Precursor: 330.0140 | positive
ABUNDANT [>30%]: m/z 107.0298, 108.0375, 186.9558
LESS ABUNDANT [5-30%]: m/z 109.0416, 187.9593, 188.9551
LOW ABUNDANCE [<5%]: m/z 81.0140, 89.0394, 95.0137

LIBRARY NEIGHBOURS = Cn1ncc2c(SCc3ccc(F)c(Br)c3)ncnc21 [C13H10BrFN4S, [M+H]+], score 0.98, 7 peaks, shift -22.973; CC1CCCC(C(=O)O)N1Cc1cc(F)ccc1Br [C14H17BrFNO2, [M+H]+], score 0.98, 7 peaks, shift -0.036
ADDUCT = [M+H]+
NEUTRAL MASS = 329.0063
FORMULA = C13H13BrFNO3
FRAGMENTS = 186.9558 C7H5BrF+; 108.0375 C7H5F+; 107.0298 C7H4F+
GROUPS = carboxylic acid; amide; benzene ring; aryl fluoride; aryl bromide
SMILES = CN(Cc1cc(Br)ccc1F)C(=O)C1(C(=O)O)CC1
INSTRUMENT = Bruker timsTOF Pro 2
COLLISION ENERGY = 60 eV
CCS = 165.1
